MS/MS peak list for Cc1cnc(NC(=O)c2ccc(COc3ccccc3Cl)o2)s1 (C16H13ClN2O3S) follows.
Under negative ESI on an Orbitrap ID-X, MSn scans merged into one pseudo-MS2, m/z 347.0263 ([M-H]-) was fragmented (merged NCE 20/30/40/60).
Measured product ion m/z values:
m/z          Rel. Int.    ion
======================================
41.0144      12
69.9882      28
70.9835      4
112.0100     100          C4H4N2S-
117.0346     6
126.9954     55           C6H4ClO-
137.0178     7
152.0146     4
171.0450     27           C11H7O2-
177.0106     3
179.0279     8            C8H7N2OS-
207.0215     16           C11H8ClO2-
220.0306     26           C10H8N2O2S-
311.0493     4            C16H11N2O3S-
347.0253     13           C16H12ClN2O3S-
